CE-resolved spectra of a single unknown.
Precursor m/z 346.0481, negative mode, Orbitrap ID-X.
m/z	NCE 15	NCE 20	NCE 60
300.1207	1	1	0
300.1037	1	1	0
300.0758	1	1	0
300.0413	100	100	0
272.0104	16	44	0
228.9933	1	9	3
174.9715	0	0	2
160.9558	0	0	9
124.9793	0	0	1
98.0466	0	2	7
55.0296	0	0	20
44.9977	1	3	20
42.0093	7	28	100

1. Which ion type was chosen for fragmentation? [M+HCOO]-
2. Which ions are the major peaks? 300.0413 C11H12Cl2N5O-; 272.0104 C9H8Cl2N5O-
3. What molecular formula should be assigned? C11H13Cl2N5O
4. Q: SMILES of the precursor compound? n1nnc(NCc2cc(Cl)cc(Cl)c2OCC)n1C
